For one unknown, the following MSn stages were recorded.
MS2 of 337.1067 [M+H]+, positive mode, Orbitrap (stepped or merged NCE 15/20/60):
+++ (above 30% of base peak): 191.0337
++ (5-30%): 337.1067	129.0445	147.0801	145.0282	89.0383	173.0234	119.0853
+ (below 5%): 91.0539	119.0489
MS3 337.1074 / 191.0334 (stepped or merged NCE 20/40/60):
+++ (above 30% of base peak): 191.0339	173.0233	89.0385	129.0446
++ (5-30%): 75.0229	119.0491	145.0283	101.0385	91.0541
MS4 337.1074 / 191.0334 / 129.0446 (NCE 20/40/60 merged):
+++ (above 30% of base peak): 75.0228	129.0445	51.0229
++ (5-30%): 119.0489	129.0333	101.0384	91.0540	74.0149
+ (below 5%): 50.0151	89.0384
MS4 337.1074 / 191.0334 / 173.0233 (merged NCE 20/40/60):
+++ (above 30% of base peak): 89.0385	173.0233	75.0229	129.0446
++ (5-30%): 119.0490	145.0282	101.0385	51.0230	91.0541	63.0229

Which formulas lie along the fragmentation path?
C20H17O5+, minus C10H10O gives C10H7O4+, minus H2O gives C10H5O3+
Q: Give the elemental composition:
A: C20H16O5
Q: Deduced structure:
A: Cc1ccc(C(=O)COC(=O)c2cc3ccccc3oc2=O)cc1C
